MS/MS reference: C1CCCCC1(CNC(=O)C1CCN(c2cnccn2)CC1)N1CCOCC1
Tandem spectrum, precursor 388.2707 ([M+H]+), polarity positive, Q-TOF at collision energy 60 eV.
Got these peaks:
108.056|100.0
162.104|59.4
134.072|33.7
190.098|30.1
95.086|19.9
172.088|13.2
88.076|9.4
160.088|7.2
146.073|4.8
79.029|4.8
96.056|3.6
145.077|3.5
93.071|3.4
81.046|3.2
